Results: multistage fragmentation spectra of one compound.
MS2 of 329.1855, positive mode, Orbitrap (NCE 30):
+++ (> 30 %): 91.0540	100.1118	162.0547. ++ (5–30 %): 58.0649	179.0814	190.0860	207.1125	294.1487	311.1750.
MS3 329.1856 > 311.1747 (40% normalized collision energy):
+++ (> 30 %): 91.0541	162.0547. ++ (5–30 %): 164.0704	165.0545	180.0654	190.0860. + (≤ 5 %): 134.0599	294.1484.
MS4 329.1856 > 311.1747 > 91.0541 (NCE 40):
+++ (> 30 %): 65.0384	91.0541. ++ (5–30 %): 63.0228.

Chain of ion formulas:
C19H25N2O3+ -(H2O)-> C19H23N2O2+ -(C12H16N2O2)-> C7H7+
{"adduct": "[M+H]+", "formula": "C19H24N2O3", "name": "labetalol", "smiles": "c1ccccc1CCC(C)NCC(O)c1ccc(O)c(C(N)=O)c1"}
